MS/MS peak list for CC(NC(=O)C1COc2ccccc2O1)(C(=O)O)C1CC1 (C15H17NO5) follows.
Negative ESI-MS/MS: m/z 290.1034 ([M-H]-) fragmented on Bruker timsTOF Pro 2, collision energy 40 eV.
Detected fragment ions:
INTENSE, > 30 %	109.029 [C6H5O2-]
MODERATE, 5–30 %	93.034 [C6H5O-],107.037 [C6H5NO-],108.021 [C6H4O2-],128.071 [C6H10NO2-],135.044 [C8H7O2-]
FAINT, ≤ 5 %	108.045 [C6H6NO-],121.030 [C7H5O2-]
CCS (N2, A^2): 170.3
